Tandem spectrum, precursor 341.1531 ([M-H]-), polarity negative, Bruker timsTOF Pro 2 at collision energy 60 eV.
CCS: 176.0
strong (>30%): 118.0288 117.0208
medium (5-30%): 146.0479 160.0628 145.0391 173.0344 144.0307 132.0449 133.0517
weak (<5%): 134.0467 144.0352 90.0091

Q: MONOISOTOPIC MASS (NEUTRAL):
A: 342.1604
Q: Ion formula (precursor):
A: C17H18FN6O-
Q: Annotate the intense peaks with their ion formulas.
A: 173.0344 C7H3N5O-, 160.0628 C7H6N5-, 117.0208 C5HN4-
Q: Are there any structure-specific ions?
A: 134.0467 = deprotonated adenine
Q: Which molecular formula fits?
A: C17H19FN6O
Q: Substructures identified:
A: amide, aniline nitrogen, benzene ring, imidazole, pyrimidine, aryl fluoride
Q: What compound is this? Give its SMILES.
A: CN(CCc1ccc(F)cc1)C(=O)CN(C)c1ncnc2nc[nH]c12
